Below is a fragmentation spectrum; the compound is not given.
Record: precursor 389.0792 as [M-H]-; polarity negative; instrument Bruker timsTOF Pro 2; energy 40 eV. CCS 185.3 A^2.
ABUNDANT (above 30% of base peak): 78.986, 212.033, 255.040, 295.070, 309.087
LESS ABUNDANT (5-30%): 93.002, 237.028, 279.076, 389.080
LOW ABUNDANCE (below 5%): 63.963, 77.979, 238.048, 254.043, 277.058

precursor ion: C16H16F3N2O4S-
formula: C16H17F3N2O4S
name: N-(1-methanesulfonyl-2-methylpropan-2-yl)-2-oxo-7-(trifluoromethyl)-1,2-dihydroquinoline-3-carboxamide
smiles: CC(C)(CS(C)(=O)=O)NC(=O)c1cc2ccc(C(F)(F)F)cc2[nH]c1=O
